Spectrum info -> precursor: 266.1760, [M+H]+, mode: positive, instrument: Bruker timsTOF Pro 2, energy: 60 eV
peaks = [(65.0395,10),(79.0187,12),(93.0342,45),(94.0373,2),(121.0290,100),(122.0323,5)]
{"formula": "C15H23NO3", "smiles": "COC(=O)c1cc(CN(C)C2CCCCC2)oc1C", "name": "methyl 5-{[cyclohexyl(methyl)amino]methyl}-2-methylfuran-3-carboxylate"}
